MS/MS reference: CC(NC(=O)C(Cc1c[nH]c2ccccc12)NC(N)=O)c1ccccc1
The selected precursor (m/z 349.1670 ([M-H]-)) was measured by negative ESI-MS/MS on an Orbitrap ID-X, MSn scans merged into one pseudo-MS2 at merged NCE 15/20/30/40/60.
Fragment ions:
349.1672	18
306.1610	100
177.1032	22
142.0662	3
130.0662	7
116.0504	3
73.0406	6
71.0249	2
41.9982	10
